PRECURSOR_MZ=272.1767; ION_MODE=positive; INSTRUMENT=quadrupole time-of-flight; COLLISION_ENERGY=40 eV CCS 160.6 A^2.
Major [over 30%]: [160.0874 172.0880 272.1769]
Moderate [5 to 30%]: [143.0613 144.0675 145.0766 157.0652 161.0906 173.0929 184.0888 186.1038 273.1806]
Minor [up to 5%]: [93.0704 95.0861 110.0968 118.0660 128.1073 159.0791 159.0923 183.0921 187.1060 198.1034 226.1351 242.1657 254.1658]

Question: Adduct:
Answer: [M+H]+
Question: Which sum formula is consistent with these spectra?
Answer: C16H21N3O
Question: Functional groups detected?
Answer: alcohol; aniline nitrogen; benzene ring; piperidine; pyrimidine
Question: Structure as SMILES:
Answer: Cc1ccc2ncnc(N3CCCC(CCO)C3)c2c1
